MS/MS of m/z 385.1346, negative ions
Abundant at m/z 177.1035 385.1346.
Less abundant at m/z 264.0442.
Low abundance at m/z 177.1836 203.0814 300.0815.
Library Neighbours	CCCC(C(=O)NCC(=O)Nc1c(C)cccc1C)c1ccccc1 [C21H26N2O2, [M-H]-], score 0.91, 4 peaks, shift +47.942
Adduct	[M-H]-
Formula	C19H22N4O3S
Smiles	CCc1ccccc1NC(=O)CNC(=O)Cc1csc(N2CCCC2=O)n1
Name	N-{[(2-ethylphenyl)carbamoyl]methyl}-2-[2-(2-oxopyrrolidin-1-yl)-1,3-thiazol-4-yl]acetamide
Instrument	Bruker timsTOF Pro 2
Collision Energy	20 eV
Ccs	188.0
